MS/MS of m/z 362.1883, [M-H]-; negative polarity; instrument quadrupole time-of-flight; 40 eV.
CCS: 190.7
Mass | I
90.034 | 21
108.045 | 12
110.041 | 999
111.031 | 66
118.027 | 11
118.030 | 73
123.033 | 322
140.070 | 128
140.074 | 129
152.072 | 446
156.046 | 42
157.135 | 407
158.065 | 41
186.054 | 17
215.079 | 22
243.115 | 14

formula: C19H26FN3O3
groups: amide; lactam; benzene ring; aryl fluoride
smiles: CCN(CC(=O)NC(C)(C)C)C(=O)C1CC(=O)N(c2ccccc2F)C1
